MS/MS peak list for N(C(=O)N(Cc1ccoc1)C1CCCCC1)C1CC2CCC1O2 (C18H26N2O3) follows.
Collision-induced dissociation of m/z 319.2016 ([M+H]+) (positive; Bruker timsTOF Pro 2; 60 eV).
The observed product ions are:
77.039 ... 8 = C6H5+ | 79.056 ... 8 = C6H7+ | 81.035 ... 100 = C5H5O+ | 83.087 ... 6 = C6H11+ | 98.061 ... 4 = C5H8NO+
